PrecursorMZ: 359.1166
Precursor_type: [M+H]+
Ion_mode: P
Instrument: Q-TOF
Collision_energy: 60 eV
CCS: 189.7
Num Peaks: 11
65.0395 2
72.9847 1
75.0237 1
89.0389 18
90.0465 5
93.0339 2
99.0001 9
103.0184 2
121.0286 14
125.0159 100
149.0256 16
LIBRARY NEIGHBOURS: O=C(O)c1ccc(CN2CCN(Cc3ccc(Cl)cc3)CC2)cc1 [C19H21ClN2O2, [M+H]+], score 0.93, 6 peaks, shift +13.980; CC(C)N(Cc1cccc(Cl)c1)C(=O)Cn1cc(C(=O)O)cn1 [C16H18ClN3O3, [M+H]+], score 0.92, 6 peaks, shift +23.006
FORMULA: C19H19ClN2O3
PRECURSOR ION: C19H20ClN2O3+
FRAGMENTS: 125.0159 C7H6Cl+; 121.0286 C7H5O2+; 90.0465 C7H6+; 89.0389 C7H5+
DIAGNOSTIC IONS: 125.0159 = chlorobenzyl
NAME: 4-{4-[(2-chlorophenyl)methyl]piperazine-1-carbonyl}benzoic acid
SMILES: O=C(O)c1ccc(C(=O)N2CCN(Cc3ccccc3Cl)CC2)cc1
